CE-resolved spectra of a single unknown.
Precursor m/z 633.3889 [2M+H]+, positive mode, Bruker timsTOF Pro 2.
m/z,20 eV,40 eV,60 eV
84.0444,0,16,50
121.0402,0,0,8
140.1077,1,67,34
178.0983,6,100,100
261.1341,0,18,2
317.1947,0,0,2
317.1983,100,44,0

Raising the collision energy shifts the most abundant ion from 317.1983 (C17H25N4O2+) to 178.0983 (C9H12N3O+).
Give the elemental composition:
C17H24N4O2
In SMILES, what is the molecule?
C=CCNC(=O)c1ccc(NC2CC(=O)N(C(C)(C)C)C2)nc1
